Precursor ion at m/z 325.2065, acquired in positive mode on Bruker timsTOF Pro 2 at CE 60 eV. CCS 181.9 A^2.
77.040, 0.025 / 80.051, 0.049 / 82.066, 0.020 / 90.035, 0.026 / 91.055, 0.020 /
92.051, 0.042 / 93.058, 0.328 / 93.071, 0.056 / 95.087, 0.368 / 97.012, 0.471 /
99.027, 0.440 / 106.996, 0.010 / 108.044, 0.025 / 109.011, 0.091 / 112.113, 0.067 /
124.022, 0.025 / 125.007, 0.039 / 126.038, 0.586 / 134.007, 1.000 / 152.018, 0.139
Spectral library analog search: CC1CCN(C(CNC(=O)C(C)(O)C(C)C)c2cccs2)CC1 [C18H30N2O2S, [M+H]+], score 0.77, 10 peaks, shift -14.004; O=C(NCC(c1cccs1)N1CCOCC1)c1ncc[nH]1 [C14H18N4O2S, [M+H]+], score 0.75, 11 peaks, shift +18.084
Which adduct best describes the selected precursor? [M+H]+
What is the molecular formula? C16H28N4OS
For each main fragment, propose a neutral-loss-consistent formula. 152.018 C7H6NOS+, 134.007 C7H4NS+, 126.038 C6H8NS+, 109.011 C6H5S+, 99.027 C5H7S+, 97.012 C5H5S+, 95.087 C7H11+, 93.058 C6H7N+
Calc. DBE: 5
Output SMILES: CN(C)C(CNC(=O)NCC1(N)CCCCC1)c1cccs1
